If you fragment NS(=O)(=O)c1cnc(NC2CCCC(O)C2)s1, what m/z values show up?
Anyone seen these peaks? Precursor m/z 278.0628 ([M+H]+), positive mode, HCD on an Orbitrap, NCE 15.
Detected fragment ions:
81.070 32
179.990 96
260.052 175
278.063 999
